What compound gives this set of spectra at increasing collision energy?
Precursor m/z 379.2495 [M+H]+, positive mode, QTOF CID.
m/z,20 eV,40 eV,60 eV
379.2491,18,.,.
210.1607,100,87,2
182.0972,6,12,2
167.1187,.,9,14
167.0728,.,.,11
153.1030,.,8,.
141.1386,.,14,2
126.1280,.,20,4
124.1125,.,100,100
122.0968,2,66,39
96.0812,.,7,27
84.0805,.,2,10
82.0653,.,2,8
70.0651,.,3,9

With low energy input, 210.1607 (C11H20N3O+) is the prominent product ion; with high energy input, 124.1125 (C8H14N+) is.
- What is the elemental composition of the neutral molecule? C23H30N4O
- Compound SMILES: O=C(CN1CC=C(c2c[nH]c3ccccc23)CC1)NC1CCN(C2CC2)CC1
